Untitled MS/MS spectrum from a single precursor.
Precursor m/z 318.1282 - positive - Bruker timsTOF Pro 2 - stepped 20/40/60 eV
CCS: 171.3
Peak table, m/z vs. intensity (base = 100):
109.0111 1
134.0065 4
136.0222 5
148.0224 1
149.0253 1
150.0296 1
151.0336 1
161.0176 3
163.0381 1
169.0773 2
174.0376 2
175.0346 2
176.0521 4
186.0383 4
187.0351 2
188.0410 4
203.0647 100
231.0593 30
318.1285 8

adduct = [M+H]+
neutral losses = C4H9NO (morpholine) to 231.0593
formula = C16H19N3O2S
groups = amide; benzene ring; morpholine; pyrrolidine; thiazole
smiles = O=C(C1CCCN1c1nc2ccccc2s1)N1CCOCC1
name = 2-[2-(morpholine-4-carbonyl)pyrrolidin-1-yl]-1,3-benzothiazole
